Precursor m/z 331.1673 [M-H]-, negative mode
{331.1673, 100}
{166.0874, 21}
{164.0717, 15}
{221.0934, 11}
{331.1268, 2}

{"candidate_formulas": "C11H21F5N6 (-0.6 ppm), C19H20N6 (-1.1 ppm), C16H29O5P (-2.1 ppm), C18H24N2O4 (+2.9 ppm), C15H28ClF3O2 (+4.8 ppm); 17 CHNOPSFCl formulas within 5 ppm", "formula": "C18H24N2O4", "fragments": "221.0934 C11H13N2O3-; 166.0874 C9H12NO2-; 164.0717 C9H10NO2-", "smiles": "CCOC(=O)c1cccc(NC(=O)CNC(=O)C2CCCCC2)c1", "instrument": "Orbitrap ID-X", "collision_energy": "20% (normalized)"}
